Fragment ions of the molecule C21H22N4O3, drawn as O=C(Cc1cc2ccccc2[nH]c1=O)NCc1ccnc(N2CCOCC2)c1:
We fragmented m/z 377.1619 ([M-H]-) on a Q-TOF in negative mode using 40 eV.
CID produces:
1) 158.0614,100 = C10H8NO-
2) 182.0476,2 = C11H6N2O-
3) 184.0407,28 = C11H6NO2-
4) 359.1533,14 = C21H19N4O2-
Collision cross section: 188.8
